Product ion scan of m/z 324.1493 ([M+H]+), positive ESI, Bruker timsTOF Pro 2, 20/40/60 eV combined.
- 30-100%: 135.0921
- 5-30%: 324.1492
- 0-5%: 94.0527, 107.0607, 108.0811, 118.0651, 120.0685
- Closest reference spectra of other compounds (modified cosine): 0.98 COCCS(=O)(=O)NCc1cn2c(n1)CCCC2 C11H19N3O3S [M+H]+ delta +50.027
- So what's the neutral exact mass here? 323.1416
- Candidate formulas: C14H21N5O2S (+1.3 ppm), C12H23FN3O4P (+3.1 ppm), C12H26N3O3PS (-3.8 ppm), C11H25N5O2S2 (-9.1 ppm); 36 CHNOPSFCl formulas within 10 ppm
- Molecular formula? C14H21N5O2S
- For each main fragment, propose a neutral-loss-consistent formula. 135.0921 C8H11N2+; 120.0685 C7H8N2+
- Output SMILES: O=S(=O)(NCc1cn2c(n1)CCCC2)c1cn(C(C)C)cn1
